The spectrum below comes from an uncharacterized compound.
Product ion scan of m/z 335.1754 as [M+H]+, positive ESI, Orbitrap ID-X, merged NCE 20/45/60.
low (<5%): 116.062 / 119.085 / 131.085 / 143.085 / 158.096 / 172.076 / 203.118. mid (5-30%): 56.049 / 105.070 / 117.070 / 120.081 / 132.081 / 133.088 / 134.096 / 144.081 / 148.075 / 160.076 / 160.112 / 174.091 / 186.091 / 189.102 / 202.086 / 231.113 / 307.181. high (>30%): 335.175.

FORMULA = C21H22N2O2
SMILES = Cc1ccc(N2C(=O)CC(N3CCc4ccccc4C3)C2=O)cc1C
